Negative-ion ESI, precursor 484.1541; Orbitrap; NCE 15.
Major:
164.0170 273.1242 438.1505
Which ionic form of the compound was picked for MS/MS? [M+HCOO]-
Formula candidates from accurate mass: C23H25N3O4S (-1.5 ppm), C13H30ClN3O11 (-2.3 ppm), C22H28F2NO2PS (+2.9 ppm); 102 CHNOPSFCl formulas within 5 ppm
Deduce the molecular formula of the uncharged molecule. C23H25N3O4S
Calculated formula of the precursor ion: C24H26N3O6S-
Which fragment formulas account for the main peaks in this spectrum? 438.1505 C23H24N3O4S-; 273.1242 C15H17N2O3-; 164.0170 C8H6NOS-
Anyone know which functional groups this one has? amide; alcohol; benzene ring; pyrrolidine; thiazole
What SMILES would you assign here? O=C(NC(Cc1ccccc1)C(=O)N1CCCC1)C(O)C(O)c1nc2ccccc2s1
